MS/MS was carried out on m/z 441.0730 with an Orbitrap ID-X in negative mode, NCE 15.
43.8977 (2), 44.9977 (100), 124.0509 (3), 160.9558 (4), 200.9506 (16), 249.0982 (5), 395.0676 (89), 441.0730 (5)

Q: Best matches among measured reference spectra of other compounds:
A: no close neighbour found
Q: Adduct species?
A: [M+HCOO]-
Q: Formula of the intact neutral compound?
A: C17H18Cl2N4O3
Q: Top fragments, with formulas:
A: 395.0676 C17H17Cl2N4O3-, 249.0982 C11H13N4O3-, 200.9506 C8H3Cl2O2-
Q: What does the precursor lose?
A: CH2O2 (formic acid from the adduct) to 395.0676
Q: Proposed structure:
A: CC(=O)Nc1cnn(C2CCN(C(=O)COc3ccc(Cl)cc3Cl)C2)c1
